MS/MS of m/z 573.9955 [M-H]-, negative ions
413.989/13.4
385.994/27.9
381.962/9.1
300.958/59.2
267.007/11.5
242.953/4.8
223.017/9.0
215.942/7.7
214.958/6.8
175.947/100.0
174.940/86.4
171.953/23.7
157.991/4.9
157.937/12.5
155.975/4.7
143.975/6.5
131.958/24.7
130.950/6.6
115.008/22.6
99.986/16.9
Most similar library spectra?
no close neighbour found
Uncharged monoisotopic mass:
575.0021
Write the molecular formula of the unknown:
C17H17N7O8S4
Which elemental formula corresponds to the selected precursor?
C17H16N7O8S4-
Which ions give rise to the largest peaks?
215.942 C6H2NO4S2-, 214.958 C6H3N2O3S2-, 175.947 C4H2NO3S2-, 171.953 C5H2NO2S2-, 131.958 C3H2NOS2-, 130.950 C3HNOS2-, 115.008 C2H3N4S-, 99.986 C3H2NOS-
Which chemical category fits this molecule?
Beta lactams
Structural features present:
carboxylic acid, amide, lactam, methoxy, thioether
Can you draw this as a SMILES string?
COC1(NC(=O)C2SC(=C(C(N)=O)C(=O)O)S2)C(=O)N2C(C(=O)O)=C(CSc3nnnn3C)CSC21
Molecule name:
cefotetan
Which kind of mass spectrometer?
Orbitrap ID-X
Which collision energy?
20% (normalized)
